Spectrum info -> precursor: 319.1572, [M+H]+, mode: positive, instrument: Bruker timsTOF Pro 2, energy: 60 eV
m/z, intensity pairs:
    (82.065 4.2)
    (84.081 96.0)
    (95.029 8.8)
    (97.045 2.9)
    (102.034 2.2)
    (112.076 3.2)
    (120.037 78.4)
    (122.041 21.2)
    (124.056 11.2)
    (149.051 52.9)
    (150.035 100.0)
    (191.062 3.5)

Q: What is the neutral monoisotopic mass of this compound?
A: 318.1492
Q: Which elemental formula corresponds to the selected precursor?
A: C16H20FN4O2+
Q: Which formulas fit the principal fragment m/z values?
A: 191.062 C10H8FN2O+; 150.035 C8H5FNO+; 149.051 C8H6FN2+; 124.056 C7H7FN+; 122.041 C7H5FN+; 95.029 C6H4F+; 84.081 C5H10N+; 82.065 C5H8N+
Q: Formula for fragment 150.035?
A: C8H5FNO+
Q: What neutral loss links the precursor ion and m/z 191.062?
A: C6H12N2O
Q: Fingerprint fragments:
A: 84.081 = tetrahydropyridinium (piperidine type)
Q: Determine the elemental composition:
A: C16H19FN4O2
Q: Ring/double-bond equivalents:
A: 9
Q: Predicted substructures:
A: amide, secondary amine, benzene ring, piperidine, aryl fluoride
Q: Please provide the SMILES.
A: Cc1nc(C(NC(=O)C2CCCNC2)c2ccccc2F)no1
Q: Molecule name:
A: N-[(2-fluorophenyl)(5-methyl-1,2,4-oxadiazol-3-yl)methyl]piperidine-3-carboxamide
